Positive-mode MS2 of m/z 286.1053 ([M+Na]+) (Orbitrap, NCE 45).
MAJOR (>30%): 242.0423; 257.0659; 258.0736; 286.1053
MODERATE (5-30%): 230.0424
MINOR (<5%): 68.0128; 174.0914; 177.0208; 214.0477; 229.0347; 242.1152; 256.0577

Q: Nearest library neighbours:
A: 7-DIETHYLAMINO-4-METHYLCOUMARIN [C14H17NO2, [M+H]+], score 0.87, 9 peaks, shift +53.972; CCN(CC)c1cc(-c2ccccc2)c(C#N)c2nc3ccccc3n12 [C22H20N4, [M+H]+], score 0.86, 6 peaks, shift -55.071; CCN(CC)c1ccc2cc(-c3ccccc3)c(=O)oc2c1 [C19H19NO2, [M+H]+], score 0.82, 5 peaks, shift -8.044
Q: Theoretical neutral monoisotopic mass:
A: 263.1158
Q: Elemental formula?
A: C14H17NO4
Q: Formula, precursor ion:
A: C14H17NNaO4+
Q: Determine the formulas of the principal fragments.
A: 258.0736 C12H13NNaO4+, 257.0659 C12H12NNaO4+, 230.0424 C10H9NNaO4+
Q: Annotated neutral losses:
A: C2H4 (ethylene) to 258.0736; C4H8 (butene) to 230.0424
Q: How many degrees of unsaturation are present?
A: 7
Q: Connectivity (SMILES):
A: CC(C)(C)OC(=O)N1Cc2ccccc2C1C(=O)O
